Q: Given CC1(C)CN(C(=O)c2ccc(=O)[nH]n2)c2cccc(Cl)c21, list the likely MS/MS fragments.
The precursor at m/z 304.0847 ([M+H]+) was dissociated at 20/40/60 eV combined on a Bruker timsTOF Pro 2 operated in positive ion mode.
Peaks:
abundant (30-100%): 304.0856 [C15H15ClN3O2+],123.0195 [C5H3N2O2+],95.0246 [C4H3N2O+],182.0736 [C10H13ClN+]
less abundant (5-30%): 166.0420 [C9H9ClN+],140.0266 [C7H7ClN+],131.0735 [C9H9N+],268.1092 [C15H14N3O2+]
CCS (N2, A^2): 170.0
